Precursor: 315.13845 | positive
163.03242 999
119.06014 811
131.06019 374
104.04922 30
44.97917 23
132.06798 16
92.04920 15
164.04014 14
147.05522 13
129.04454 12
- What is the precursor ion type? [M+H]+
- Formula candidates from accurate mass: C15H18N6S (-0.6 ppm), C13H20FN4O2P (+1.2 ppm), C13H27ClO4S (-2.2 ppm), C12H25ClFN2O2P (-4.6 ppm); 23 CHNOPSFCl formulas within 5 ppm
- Predicted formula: C15H18N6S
- Give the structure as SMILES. c1ccc2[nH]c(CSc3nnnn3C3CCCCC3)nc2c1
- Instrument: Orbitrap ID-X
- Which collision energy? NCE 60
